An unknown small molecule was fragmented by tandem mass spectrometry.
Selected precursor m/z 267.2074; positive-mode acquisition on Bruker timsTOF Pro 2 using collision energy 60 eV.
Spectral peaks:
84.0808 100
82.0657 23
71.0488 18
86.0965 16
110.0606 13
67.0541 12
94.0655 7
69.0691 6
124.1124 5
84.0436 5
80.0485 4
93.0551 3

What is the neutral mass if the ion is [M+H]+? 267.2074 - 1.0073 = 266.2001 Da.
Q: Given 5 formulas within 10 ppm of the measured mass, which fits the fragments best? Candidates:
C8H26N8S 0.0 ppm, 66%
C12H27FN2O3 -1.7 ppm, 9%
C15H26N2O2 +2.6 ppm, 97%
C10H27ClN6 +5.8 ppm, 7%
C8H23FN8O +8.4 ppm, 68%
C15H26N2O2 was retained as the molecular formula: +2.6 ppm, RDBE 4, best fragment agreement.
Fragment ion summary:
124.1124 C8H14N+, loss of C7H13NO2
110.0606 C6H8NO+, loss of C9H19NO
94.0655 C6H8N+, loss of C9H19NO2
86.0965 C5H12N+, loss of C10H15NO2
84.0808 C5H10N+, loss of C10H17NO2; tetrahydropyridinium (piperidine type)
82.0657 C5H8N+, loss of C10H19NO2
71.0488 C4H7O+, loss of C11H20N2O
69.0691 C5H9+, loss of C10H18N2O2
67.0541 C5H7+, loss of C10H20N2O2
Identity: 1-[4-(2-methylpyrrolidin-1-yl)piperidine-1-carbonyl]cyclobutan-1-ol, C15H26N2O2, structure C1CC(O)(C(=O)N2CCC(N3CCCC3C)CC2)C1.
